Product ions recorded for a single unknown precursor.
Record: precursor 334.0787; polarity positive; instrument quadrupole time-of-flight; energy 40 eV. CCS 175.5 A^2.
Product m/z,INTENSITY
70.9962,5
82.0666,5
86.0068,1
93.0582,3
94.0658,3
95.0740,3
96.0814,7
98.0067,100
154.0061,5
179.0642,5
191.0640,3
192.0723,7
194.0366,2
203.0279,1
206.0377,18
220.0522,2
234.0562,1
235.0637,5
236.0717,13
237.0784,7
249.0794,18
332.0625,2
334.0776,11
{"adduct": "[M+H]+", "formula": "C16H16ClN3OS", "smiles": "c1cc2oc(C3CCN(Cc4cscn4)CC3)nc2cc1Cl"}
